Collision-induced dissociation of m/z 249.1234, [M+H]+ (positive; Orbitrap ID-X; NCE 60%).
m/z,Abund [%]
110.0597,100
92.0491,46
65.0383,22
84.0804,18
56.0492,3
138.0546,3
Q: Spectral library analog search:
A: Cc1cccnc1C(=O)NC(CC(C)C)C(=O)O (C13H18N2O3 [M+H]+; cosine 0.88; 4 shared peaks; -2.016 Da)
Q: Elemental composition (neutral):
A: C13H16N2O3
Q: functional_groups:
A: carboxylic acid, amide, pyridine, piperidine
Q: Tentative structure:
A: Cc1cccc(C(=O)N2CCCCC2C(=O)O)n1
